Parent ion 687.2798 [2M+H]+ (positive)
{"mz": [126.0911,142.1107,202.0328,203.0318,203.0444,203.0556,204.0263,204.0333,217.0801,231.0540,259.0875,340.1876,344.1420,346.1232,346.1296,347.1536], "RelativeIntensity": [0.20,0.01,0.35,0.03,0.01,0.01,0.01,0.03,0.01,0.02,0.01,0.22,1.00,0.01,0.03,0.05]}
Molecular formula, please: C18H21N3O2S
Compound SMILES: Cc1nc(-c2ccc(C(=O)N3CC(N4CCOCC4)C3)cc2)cs1
Which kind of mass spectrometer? Bruker timsTOF Pro 2
Which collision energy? 40 eV
Collision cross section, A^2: 267.4
